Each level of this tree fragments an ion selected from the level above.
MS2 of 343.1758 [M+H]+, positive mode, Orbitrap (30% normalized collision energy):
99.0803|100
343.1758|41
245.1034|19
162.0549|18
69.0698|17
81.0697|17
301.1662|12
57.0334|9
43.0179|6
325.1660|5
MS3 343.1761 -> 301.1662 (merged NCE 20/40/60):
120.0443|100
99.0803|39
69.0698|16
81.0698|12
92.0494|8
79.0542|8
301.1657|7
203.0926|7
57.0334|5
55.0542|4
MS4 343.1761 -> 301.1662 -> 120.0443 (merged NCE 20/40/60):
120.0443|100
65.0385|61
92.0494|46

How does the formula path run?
C18H23N4O3+ -(C2H2O)-> C16H21N4O2+ -(C9H15N3O)-> C7H6NO+
formula: C18H22N4O3
smiles: CC(=O)Nc1ccc(C(=O)Nc2cnn(CC3CCOCC3)c2)cc1
